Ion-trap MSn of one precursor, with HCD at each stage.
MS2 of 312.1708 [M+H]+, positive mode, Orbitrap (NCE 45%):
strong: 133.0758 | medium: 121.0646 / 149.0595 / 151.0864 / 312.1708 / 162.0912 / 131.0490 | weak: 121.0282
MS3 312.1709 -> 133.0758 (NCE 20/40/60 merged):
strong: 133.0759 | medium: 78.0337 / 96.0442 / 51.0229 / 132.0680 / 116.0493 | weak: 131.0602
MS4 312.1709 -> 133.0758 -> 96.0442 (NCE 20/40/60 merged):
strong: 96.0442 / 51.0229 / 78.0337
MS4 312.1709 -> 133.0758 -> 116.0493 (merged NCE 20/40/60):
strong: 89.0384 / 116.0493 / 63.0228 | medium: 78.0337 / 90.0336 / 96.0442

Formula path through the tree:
C18H22N3O2+ -(C10H13NO2)-> C8H9N2+ -(H3N)-> C8H6N+
{"formula": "C18H21N3O2", "smiles": "CCOc1ccccc1C(=O)N(C)C1CN(c2ccccn2)C1"}
